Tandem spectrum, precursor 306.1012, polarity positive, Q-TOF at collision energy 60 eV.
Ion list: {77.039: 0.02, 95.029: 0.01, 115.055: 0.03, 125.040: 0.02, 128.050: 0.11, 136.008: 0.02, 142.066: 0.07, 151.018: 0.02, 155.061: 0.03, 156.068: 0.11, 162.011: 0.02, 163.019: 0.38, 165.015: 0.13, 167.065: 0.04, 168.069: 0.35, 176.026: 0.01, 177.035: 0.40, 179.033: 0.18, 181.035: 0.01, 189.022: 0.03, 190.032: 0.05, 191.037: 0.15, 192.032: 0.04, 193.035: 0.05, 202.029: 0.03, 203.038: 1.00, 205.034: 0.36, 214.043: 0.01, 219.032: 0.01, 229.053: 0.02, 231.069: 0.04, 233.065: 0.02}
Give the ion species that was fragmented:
[M+H]+
Annotate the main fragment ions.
203.038 C11H8ClN2+; 191.037 C10H8ClN2+; 168.069 C11H8N2+
Fragment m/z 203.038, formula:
C11H8ClN2+
What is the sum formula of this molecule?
C15H16ClN3O2
Determine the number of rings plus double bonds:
9
Structure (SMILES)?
COC1CC(C(N)=O)N(c2ccnc3cc(Cl)ccc23)C1
Identify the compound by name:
(2S,4S)-1-(7-chloroquinolin-4-yl)-4-methoxypyrrolidine-2-carboxamide
